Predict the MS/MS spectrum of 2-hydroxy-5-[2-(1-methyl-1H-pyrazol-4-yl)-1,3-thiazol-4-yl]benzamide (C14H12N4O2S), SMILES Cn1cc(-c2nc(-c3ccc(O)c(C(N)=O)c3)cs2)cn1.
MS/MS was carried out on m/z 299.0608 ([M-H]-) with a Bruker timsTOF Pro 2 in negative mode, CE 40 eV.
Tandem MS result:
<pre>
#1 117.034|0.04
#2 147.999|0.45 [C6H2N3S-]
#3 149.007|0.96
#4 172.995|0.20
#5 174.002|1.00 [C9H4NOS-]
#6 256.055|0.13 [C13H10N3OS-]
#7 281.050|0.23 [C14H9N4OS-]
#8 299.062|0.03 [C14H11N4O2S-]
</pre>
CCS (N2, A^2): 174.7
